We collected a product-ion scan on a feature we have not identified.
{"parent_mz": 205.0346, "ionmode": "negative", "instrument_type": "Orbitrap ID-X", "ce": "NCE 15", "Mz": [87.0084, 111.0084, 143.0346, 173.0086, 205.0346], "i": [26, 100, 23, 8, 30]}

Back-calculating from [M-H]-, 205.0346 + 1.0073 yields a neutral mass of 206.0419 Da.
The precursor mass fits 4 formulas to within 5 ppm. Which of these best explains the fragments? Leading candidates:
C6H5F3N4O +1.6 ppm, 0%
C8H9ClF2N2 -1.7 ppm, 0%
C8H11FO3S +2.8 ppm, 80%
C7H10O7 -3.8 ppm, 100%
Checked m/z 143.0346 again - fits C6H7O4- under C7H10O7, nothing fits under C8H11FO3S.
Best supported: C7H10O7, mass error -3.8 ppm, RDBE 3.
Sub-formulas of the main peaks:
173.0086 C6H5O6-, loss of methanol (CH4O)
143.0346 C6H7O4-, loss of CH2O3
111.0084 C5H3O3-, loss of C2H6O4
87.0084 C3H3O3-, loss of C4H6O4
Matched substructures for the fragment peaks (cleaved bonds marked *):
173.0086 *C(=O)C(O)(CC(=O)O)CC(=O)O
Answer: 3-Hydroxy-3-(methoxycarbonyl)pentanedioic acid; C7H10O7; COC(=O)C(O)(CC(=O)O)CC(=O)O
